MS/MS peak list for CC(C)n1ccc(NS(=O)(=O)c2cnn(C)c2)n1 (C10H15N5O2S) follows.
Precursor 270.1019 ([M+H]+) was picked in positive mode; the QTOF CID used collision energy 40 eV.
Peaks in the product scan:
mz	Intensity	Annotation
82.0402	0.688	C3H4N3+
83.0482	0.674
83.0606	1.000	C4H7N2+
94.0406	0.641
110.0725	0.171	C5H8N3+
129.0129	0.198	C4H5N2OS+
145.0074	0.711	C4H5N2O2S+
162.0784	0.305
Collision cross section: 159.2
